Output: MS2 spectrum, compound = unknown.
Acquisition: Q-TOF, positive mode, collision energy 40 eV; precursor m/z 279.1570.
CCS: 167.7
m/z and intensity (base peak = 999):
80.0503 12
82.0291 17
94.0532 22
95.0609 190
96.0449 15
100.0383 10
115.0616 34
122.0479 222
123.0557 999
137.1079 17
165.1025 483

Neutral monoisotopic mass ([M+H]+): 279.1570 - 1.0073 = 278.1497 Da
A 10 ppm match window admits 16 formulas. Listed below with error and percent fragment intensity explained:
C9H19FN6O3 -2.0 ppm, 27%
C12H18N6O2 +2.2 ppm, 100%
C7H19ClN10 +5.2 ppm, 99%
C14H27ClOS +9.4 ppm, 84%
C12H18N6O2 or C7H19ClN10? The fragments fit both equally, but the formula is C12H18N6O2 (+2.2 ppm, RDBE 7).
Diagnostic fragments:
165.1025 C9H13N2O+, loss of C3H6N4O
123.0557 C6H7N2O+, loss of C6H12N4O
115.0616 C3H7N4O+, loss of C9H12N2O
95.0609 C5H7N2+, loss of C7H12N4O2
Matched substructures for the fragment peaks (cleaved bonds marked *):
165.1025 *C(=O)c1c(C)nn(CCC)c1C
123.0557 *C(=O)c1c(C)nn(*)c1C
115.0616 *Nc1n[nH]c(OC)n1
95.0609 *c1c(C)nn(*)c1C
Verdict: CCCn1nc(C)c(C(=O)Nc2n[nH]c(OC)n2)c1C (formula C12H18N6O2).
